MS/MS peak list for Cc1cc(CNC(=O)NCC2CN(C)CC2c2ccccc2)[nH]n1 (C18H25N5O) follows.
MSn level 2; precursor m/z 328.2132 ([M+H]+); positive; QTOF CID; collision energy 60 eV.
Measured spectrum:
91.0549, 100 C7H7+ / 95.0611, 81 C5H7N2+ / 131.0859, 49 C10H11+ / 128.0628, 47 C10H8+ / 172.1125, 30 C12H14N+ / 117.0701, 28 C9H9+ / 115.0549, 27 C9H7+ / 157.0887, 23 C11H11N+ / 141.0707, 18 C11H9+ / 116.0619, 17 C9H8+ / 105.0709, 12 C8H9+ / 144.0816, 11 C10H10N+ / 82.0662, 10 C5H8N+ / 174.1276, 8 C12H16N+ / 119.0733, 8 C8H9N+ / 103.0552, 7 C8H7+ / 143.0827, 7 / 156.0816, 7 C11H10N+ / 217.1349, 7 C13H17N2O+ / 127.0543, 7 C10H7+
Ion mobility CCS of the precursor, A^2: 181.8
